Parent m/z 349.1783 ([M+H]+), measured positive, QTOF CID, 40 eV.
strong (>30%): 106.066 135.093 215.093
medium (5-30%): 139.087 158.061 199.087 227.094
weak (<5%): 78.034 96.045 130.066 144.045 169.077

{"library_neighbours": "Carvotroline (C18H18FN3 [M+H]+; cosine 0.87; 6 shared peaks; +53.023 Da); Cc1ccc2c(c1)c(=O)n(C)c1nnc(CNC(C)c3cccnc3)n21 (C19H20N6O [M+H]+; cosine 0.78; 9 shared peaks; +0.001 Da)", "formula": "C19H20N6O", "fragments": "227.094 C12H11N4O+, 215.093 C11H11N4O+, 135.093 C8H11N2+, 106.066 C7H8N+, 78.034 C5H4N+", "rdbe": "13", "smiles": "Cc1ccc2c(c1)c(=O)n(C)c1nnc(CNC(C)c3ccccn3)n21", "name": "4,7-dimethyl-1-({[1-(pyridin-2-yl)ethyl]amino}methyl)-4H,5H-[1,2,4]triazolo[4,3-a]quinazolin-5-one"}
